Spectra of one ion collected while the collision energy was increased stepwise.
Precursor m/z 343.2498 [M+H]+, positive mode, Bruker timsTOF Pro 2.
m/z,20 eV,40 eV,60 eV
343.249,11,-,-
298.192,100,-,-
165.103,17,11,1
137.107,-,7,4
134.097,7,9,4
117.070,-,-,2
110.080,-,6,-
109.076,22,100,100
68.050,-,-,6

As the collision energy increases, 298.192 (C18H24N3O+) gives way to 109.076 (C6H9N2+) as the dominant ion.
formula	C20H30N4O
name	3-(3,5-dimethyl-1H-pyrazol-4-yl)-N-[2-(dimethylamino)-2-(4-methylphenyl)ethyl]-2-methylpropanamide
smiles	Cc1ccc(C(CNC(=O)C(C)Cc2c(C)n[nH]c2C)N(C)C)cc1
